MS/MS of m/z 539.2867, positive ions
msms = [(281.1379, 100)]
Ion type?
[2M+Na]+
Monoisotopic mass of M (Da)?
258.1481
What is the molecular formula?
C14H18N4O
Which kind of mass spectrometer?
Bruker timsTOF Pro 2
CE:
stepped 20/40/60 eV
Collision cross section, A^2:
237.6
